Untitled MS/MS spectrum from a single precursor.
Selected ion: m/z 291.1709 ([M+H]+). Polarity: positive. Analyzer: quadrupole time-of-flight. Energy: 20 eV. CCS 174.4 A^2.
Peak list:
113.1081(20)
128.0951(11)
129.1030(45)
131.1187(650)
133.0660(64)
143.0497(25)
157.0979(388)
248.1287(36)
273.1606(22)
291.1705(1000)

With [M+H]+ as the ion type, we get M = 291.1709 - 1.0073 = 290.1636.
Note: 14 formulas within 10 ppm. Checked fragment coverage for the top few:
C9H22N8OS -0.4 ppm, 93%
C13H23FN2O4 -1.9 ppm, 98%
C16H22N2O3 +2.0 ppm, 100%
C9H19FN8O2 +7.3 ppm, 100%
Equal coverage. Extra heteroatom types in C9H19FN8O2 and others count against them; C16H22N2O3 stands (+2.0 ppm, RDBE 7).
Going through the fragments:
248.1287 C14H18NO3+, loss of C2H5N
157.0979 C7H13N2O2+, loss of C9H10O
133.0660 C9H9O+, loss of C7H14N2O2
131.1187 C6H15N2O+, loss of C10H8O2
129.1030 C6H13N2O+, loss of C10H10O2
Bond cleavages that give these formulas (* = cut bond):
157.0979 *C(=O)N1CCN(CCO)CC1
133.0660 *C1(O)Cc2ccccc2C1
131.1187 *N1CCN(CCO)CC1
129.1030 *N1CCN(CCO)CC1
The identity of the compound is O=C(N1CCN(CCO)CC1)C1(O)Cc2ccccc2C1, formula C16H22N2O3.
